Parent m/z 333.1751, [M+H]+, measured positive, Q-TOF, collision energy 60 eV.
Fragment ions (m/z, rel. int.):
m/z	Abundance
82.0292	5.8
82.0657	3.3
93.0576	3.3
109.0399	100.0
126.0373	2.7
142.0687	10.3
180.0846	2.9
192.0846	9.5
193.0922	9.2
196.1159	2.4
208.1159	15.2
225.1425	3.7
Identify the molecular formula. C17H24N4OS
functional_groups: amide; piperidine; pyrazole; thiazole
Canonical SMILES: Cc1[nH]ncc1C(=O)N1CCC(c2nc(C(C)(C)C)cs2)CC1
Name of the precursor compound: 4-(4-tert-butyl-1,3-thiazol-2-yl)-1-(5-methyl-1H-pyrazole-4-carbonyl)piperidine
